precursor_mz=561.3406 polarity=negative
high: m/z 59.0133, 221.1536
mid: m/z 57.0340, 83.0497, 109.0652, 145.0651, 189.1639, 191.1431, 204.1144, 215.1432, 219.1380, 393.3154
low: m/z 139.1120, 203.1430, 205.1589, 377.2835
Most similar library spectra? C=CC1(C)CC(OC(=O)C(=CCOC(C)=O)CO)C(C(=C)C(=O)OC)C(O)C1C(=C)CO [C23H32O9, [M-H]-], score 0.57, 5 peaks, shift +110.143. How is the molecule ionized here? [M+HCOO]-. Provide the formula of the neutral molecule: C31H48O6. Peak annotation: 393.3154 C28H41O-; 221.1536 C14H21O2-; 219.1380 C14H19O2-; 215.1432 C15H19O-; 204.1144 C13H16O2-; 189.1639 C14H21-; 109.0652 C7H9O-; 59.0133 C2H3O2-. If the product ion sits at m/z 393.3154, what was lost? C4H8O7. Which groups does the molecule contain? carboxylic acid, ester, alcohol, steroid-type tetracycle, prenyl. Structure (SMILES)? CC(=O)OC1CC2(C)C(CC(O)C3C4(C)CCC(O)C(C)C4CCC32C)C1=C(CCC=C(C)C)C(=O)O. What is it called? fusidic acid. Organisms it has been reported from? Escherichia coli. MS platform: Orbitrap ID-X. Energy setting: NCE 60%.
